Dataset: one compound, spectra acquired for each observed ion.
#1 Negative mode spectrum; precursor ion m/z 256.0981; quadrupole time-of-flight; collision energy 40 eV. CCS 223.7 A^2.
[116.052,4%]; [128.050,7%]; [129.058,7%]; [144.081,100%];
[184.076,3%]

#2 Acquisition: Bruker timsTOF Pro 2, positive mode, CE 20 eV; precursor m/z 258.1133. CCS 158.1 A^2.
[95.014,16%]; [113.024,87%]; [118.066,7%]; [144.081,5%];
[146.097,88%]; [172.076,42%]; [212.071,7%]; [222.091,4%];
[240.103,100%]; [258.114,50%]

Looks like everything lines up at 257.1054 from 256.0981 as [M-H]-; 257.1060 from 258.1133 as [M+H]+ neutral.
- Empirical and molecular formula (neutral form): C15H15NO3
- Major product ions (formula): from the [M+H]+ precursor, 240.103 C15H14NO2+; 172.076 C11H10NO+; 146.097 C10H12N+; 113.024 C5H5O3+; 95.014 C5H3O2+
- SMILES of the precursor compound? O=C(O)C1(C(=O)N2CC3(CC3)c3ccccc32)CC1
